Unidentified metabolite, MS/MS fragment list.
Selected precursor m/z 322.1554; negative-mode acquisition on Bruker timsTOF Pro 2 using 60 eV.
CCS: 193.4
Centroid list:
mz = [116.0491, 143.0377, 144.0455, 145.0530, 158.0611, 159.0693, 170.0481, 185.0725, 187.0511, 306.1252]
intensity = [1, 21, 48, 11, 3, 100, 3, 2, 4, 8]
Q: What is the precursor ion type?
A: [M-H]-
Q: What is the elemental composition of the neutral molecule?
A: C19H21N3O2
Q: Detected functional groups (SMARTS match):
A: amide, lactam, benzene ring, pyridine
Q: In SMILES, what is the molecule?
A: Cc1ccc(C(C)NC(=O)c2ccc3c(c2)C(C)(C)C(=O)N3)nc1
Q: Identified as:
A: 3,3-dimethyl-N-[1-(5-methylpyridin-2-yl)ethyl]-2-oxo-2,3-dihydro-1H-indole-5-carboxamide
